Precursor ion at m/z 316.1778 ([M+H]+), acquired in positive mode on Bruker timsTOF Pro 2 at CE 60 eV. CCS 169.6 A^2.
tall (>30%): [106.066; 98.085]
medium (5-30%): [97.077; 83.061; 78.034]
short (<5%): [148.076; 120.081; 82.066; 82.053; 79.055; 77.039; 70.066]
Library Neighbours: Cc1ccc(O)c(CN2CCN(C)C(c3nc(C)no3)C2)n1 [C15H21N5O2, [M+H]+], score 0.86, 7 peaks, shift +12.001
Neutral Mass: 315.1695
Formula: C16H21N5O2
Fragments: 106.066 C7H8N+; 98.085 C5H10N2+; 97.077 C5H9N2+; 83.061 C4H7N2+; 78.034 C5H4N+
Groups: amide, tertiary amine, pyridine, piperazine
Smiles: CCc1cccnc1C(=O)N1CCN(C)C(c2nc(C)no2)C1
